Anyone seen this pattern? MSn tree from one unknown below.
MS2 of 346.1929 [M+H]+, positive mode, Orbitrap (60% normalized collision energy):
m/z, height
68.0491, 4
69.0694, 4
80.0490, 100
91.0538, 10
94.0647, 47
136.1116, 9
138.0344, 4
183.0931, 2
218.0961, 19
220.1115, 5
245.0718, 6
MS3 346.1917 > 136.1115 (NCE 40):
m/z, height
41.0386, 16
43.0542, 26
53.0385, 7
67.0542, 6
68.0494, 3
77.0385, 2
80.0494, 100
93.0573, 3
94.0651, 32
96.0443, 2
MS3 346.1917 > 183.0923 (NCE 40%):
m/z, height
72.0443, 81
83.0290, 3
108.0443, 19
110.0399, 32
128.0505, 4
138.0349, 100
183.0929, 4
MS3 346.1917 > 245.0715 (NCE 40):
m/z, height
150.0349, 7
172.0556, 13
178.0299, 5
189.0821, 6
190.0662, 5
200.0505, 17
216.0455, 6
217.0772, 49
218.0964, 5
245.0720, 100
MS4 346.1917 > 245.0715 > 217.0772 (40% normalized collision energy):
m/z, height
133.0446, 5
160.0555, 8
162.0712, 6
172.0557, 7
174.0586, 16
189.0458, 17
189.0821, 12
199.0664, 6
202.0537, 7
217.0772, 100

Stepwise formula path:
C19H25FN3O2+ -(C10H11FN2O2)-> C9H14N+
C19H25FN3O2+ -(C10H13NO)-> C9H12FN2O+
Formula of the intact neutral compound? C19H24FN3O2. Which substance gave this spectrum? 2-fluoro-N,N-dimethyl-5-{[4-methyl-2-(1H-pyrrol-1-yl)pentanoyl]amino}benzamide. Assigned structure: CC(C)CC(C(=O)Nc1ccc(F)c(C(=O)N(C)C)c1)n1cccc1.
